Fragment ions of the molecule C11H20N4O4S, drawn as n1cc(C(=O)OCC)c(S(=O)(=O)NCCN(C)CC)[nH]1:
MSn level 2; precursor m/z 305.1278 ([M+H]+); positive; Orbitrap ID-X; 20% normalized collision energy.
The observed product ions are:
strong (>30%): 305.128 86.096
weak (<5%): 259.086 200.013 246.055
